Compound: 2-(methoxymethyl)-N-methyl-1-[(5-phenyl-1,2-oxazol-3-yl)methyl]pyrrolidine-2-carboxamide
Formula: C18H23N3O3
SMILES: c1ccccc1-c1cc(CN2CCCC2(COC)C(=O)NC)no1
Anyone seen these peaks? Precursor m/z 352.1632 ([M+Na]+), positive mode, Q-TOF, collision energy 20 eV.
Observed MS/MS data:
strong (>30%): 114.092 185.129 352.165
medium (5-30%): 153.101
weak (<5%): 153.099 223.076
CCS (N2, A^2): 188.0
